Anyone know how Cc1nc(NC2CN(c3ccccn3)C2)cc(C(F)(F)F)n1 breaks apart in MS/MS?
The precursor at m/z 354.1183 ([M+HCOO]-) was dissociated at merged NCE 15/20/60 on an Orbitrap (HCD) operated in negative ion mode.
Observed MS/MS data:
308.113(1.00) / 175.048(0.32) = C7H6F3N2- / 93.045(0.28) = C5H5N2- / 202.059(0.19) = C8H7F3N3- / 200.043(0.06) = C8H5F3N3- / 176.043(0.04) = C6H5F3N3- / 149.032(0.04) = C5H4F3N2- / 44.998(0.03)
